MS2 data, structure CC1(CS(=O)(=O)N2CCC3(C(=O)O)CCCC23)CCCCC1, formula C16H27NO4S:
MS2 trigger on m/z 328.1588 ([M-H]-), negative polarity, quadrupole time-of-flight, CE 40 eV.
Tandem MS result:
284.1691	100
190.0908	37
91.9815	31
173.0516	11
175.0803	9
154.0878	7
64.9711	6
63.9631	3
